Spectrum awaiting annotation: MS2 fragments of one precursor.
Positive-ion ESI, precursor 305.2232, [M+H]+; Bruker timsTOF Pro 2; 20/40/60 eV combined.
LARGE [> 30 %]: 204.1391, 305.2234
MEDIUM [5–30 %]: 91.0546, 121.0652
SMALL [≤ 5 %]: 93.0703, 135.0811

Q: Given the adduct [M+H]+, what is the neutral mass? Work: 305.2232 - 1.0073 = 304.2159 Da.
Entry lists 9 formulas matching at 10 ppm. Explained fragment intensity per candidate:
C18H28N2O2 +2.8 ppm, 100%
C13H29ClN6 +5.6 ppm, 61%
C11H25FN8O +7.8 ppm, 61%
The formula C18H28N2O2 best accounts for the observed fragments, at +2.8 ppm and RDBE 6.
Peak-by-peak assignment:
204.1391 C13H18NO+, loss of C5H11NO
121.0652 C8H9O+, loss of C10H20N2O
91.0546 C7H7+, loss of C11H22N2O2; benzyl/tropylium
Proposed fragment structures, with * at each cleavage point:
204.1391 *CN1CCCC1Cc1ccccc1OC
121.0652 *Cc1ccccc1OC
91.0546 *Cc1ccccc1*
Final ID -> CCC(C)NC(=O)CN1CCCC1Cc1ccccc1OC | C18H28N2O2
